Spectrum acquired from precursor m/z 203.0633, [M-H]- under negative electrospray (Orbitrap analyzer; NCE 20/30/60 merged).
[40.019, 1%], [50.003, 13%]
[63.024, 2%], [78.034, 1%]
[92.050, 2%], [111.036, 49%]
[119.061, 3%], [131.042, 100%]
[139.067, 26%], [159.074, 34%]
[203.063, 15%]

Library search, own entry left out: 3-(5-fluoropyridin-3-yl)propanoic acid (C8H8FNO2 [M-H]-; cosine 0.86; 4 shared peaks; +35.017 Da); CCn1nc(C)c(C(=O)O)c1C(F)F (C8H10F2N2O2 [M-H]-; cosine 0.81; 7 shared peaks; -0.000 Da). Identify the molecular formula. C8H10F2N2O2. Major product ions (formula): 159.074 C7H9F2N2-, 139.067 C7H8FN2-, 131.042 C5H5F2N2-, 119.061 C7H7N2-, 111.036 C5H4FN2-. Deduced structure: Cc1cc(C(F)F)nn1C(C)C(=O)O.
